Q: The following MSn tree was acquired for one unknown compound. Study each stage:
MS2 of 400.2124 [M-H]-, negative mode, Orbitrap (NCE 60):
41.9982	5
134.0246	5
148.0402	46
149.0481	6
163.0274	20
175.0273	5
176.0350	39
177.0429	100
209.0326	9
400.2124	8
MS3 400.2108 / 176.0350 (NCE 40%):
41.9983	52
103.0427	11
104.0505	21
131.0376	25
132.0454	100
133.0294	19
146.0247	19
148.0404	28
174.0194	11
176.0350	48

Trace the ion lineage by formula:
C23H30NO5-, minus C14H24O2 gives C9H6NO3-
formula: C23H31NO5
class: Organoheterocyclic compounds > Isoindoles and derivatives > Isoindolines
name: Chartarlactam J
smiles: C1NC(=O)c2cc(O)c3c(c21)OC1(C3)C(C)CCC2C(C)(C)C(O)C(O)CC21C
